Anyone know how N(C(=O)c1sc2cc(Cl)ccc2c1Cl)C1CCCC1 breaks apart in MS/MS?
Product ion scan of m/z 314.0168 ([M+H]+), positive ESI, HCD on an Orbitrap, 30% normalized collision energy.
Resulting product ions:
strong (>30%): 245.9542 228.9276
medium (5-30%): 314.0168 202.9483 158.9759
